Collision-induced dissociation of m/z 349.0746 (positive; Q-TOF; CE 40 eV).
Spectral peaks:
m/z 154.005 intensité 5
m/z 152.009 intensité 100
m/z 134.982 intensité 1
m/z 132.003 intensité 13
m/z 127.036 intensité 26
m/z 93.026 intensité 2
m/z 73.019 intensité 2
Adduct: [M+H]+
Neutral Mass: 348.0668
Precursor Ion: C13H13F4N4OS+
Fragments: 152.009 C3H4F2N3S+, 132.003 C3H3FN3S+, 127.036 C7H5F2+
Formula: C13H12F4N4OS
Rdbe: 8
Groups: urea, benzene ring, aryl fluoride
Smiles: CCC(NC(=O)Nc1nnc(C(F)F)s1)c1cc(F)ccc1F
